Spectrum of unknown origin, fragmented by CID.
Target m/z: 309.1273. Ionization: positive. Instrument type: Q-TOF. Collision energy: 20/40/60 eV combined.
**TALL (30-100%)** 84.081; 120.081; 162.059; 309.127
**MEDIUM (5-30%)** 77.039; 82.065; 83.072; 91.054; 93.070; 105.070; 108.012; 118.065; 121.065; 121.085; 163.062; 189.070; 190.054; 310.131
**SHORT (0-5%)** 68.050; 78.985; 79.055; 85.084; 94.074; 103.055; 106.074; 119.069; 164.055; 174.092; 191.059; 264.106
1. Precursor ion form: [M+H-CH3OH]+
2. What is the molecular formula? C16H24N2O4S
3. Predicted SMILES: COCc1ccccc1CNC(=O)C1CCN(S(C)(=O)=O)CC1
